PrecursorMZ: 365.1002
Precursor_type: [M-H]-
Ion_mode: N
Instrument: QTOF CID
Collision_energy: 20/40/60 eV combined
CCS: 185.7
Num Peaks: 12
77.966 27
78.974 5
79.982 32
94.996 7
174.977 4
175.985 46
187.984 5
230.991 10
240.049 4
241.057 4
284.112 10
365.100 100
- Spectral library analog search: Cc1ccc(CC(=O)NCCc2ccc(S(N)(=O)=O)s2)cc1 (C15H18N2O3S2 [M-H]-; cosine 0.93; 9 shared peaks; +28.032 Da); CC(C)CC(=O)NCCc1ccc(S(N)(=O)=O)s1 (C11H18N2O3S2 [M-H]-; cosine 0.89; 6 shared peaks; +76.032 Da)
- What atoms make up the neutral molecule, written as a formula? C17H22N2O3S2
- Which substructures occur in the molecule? amide, sulfonamide, benzene ring, thiophene
- Report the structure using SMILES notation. CCCC(C(=O)NCCc1ccc(S(N)(=O)=O)s1)c1ccccc1
